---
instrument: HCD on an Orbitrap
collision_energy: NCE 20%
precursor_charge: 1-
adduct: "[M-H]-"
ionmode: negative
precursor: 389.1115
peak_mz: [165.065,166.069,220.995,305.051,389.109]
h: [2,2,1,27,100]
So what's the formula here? C18H22N4O2S2. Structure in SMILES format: CC(C)CC(=O)Nc1nc2cc3sc(NC(=O)CC(C)C)nc3cc2s1.
